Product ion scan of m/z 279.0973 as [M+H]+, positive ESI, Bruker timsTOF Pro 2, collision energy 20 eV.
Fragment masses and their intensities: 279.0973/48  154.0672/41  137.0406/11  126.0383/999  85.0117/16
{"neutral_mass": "278.0889", "precursor_ion": "C14H16FN2OS+", "formula": "C14H15FN2OS", "groups": "amide; benzene ring; thiazole; aryl fluoride", "smiles": "Cc1ccc(F)c(C(=O)NC(C)c2csc(C)n2)c1"}
